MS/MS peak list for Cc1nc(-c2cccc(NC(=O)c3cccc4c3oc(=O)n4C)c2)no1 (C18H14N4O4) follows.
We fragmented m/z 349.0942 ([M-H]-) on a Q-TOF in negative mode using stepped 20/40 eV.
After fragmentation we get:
[104.0503, 167][C7H6N-] [133.0392, 26][C7H5N2O-] [148.0399, 378][C8H6NO2-] [158.0353, 397][C8H4N3O-] [305.1047, 57][C17H13N4O2-] [306.0688, 29] [307.0847, 507][C16H11N4O3-] [349.0922, 999][C18H13N4O4-]
Ion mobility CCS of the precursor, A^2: 190.8
